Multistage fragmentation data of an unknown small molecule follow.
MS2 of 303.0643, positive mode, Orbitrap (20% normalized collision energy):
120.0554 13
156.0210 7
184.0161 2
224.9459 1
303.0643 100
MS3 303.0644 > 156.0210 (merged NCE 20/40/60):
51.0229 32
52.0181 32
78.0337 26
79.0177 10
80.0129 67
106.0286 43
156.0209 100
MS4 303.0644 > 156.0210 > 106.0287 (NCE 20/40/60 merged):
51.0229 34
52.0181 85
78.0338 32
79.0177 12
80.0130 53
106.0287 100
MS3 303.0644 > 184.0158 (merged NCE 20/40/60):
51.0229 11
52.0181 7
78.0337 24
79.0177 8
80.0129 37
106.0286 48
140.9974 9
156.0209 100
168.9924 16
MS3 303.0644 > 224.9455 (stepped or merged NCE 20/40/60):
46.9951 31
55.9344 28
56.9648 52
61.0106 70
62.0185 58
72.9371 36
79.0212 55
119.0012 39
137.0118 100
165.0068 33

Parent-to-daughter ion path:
C14H12ClN4O2+ -(C7H5N3O)-> C7H7ClNO+ -(CH3Cl)-> C6H4NO+
C14H12ClN4O2+ -(C6H5N3)-> C8H7ClNO2+
Which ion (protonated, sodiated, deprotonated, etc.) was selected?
[M+H]+
Neutral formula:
C14H11ClN4O2
Elucidated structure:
Clc1cc(NC(=O)c2ccc3nccn3n2)ccc1OC
Name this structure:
N-(3-chloro-4-methoxyphenyl)imidazo[1,2-b]pyridazine-6-carboxamide
